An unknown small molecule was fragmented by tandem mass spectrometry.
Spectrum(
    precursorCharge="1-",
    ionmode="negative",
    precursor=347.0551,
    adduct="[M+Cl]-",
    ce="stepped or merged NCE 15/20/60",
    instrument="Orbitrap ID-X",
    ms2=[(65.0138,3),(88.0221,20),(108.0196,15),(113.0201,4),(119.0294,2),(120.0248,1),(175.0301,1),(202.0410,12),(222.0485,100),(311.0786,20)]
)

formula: C13H14F2N4OS
smiles: CC(C(N)=S)C(O)(Cn1cncn1)c1cc(F)ccc1F
